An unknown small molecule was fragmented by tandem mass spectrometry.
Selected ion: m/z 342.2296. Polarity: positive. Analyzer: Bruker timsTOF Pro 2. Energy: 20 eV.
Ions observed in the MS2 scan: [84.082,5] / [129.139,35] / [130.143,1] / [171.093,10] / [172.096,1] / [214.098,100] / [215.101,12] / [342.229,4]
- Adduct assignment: [M+H]+
- Formula: C19H27N5O
- What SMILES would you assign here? CN(C)C1CCCN(C(=O)NC(c2ccccc2)c2nccn2C)C1
